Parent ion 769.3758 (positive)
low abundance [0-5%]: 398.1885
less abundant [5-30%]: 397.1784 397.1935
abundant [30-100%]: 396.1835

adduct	[2M+Na]+
neutral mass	373.1914
formula	C19H24FN5O2
instrument	Bruker timsTOF Pro 2
collision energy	60 eV
ccs	279.9
